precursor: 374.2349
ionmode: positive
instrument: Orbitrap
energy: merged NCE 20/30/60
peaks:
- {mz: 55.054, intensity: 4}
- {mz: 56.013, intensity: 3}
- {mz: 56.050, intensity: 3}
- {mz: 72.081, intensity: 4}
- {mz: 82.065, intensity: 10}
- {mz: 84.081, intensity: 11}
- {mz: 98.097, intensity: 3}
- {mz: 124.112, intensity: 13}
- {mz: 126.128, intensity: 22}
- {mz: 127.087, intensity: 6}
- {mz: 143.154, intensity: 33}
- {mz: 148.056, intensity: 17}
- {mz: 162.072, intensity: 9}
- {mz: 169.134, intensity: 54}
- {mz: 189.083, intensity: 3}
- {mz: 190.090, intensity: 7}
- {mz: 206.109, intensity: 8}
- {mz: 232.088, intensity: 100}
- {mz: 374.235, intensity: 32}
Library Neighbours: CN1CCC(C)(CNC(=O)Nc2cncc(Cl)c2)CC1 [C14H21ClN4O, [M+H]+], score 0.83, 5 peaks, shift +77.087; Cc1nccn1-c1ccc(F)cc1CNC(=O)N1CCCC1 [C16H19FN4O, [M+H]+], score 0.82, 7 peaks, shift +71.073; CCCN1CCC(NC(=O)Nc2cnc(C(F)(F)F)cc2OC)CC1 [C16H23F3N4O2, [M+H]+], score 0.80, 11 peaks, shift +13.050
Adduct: [M+H]+
Candidate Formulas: C20H28FN5O (-0.4 ppm), C20H36FNS2 (+0.8 ppm), C23H27N5 (+2.6 ppm), C17H34F3NO2S (+3.7 ppm), C18H33FN3O2P (-4.9 ppm); 15 CHNOPSFCl formulas within 5 ppm
Formula: C20H28FN5O
Fragments: 232.088 C12H11FN3O+; 169.134 C9H17N2O+; 143.154 C8H19N2+
Smiles: CCCN1CCC(CNC(=O)NCc2ccc(-n3ccnc3C)c(F)c2)C1
